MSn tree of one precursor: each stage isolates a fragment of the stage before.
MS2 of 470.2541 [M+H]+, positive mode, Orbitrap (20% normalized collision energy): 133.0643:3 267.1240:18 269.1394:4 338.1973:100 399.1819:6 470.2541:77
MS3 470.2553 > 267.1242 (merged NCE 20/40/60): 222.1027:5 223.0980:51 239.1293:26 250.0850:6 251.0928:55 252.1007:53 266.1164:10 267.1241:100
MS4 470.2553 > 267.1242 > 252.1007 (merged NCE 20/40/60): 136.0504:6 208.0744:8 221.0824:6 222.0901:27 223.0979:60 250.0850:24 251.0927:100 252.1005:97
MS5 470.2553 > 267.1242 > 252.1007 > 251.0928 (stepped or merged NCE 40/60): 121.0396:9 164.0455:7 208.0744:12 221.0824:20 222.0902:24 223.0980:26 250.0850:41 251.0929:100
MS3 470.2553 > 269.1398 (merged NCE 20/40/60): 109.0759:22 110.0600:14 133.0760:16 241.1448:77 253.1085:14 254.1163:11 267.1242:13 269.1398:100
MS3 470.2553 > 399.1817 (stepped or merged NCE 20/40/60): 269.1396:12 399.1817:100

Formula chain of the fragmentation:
C28H32N5O2+ -(C13H17NO)-> C15H15N4O+ -(CH3)-> C14H12N4O+ -(H)-> C14H11N4O+
C28H32N5O2+ -(C13H15NO)-> C15H17N4O+
C28H32N5O2+ -(C4H9N)-> C24H23N4O2+
1. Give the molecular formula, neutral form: C28H31N5O2
2. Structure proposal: c12c(O)cccc1C(N1C(=O)C(C)(C)c3cnc(Nc4cccc(CN5CCCC5)c4)nc31)CC2
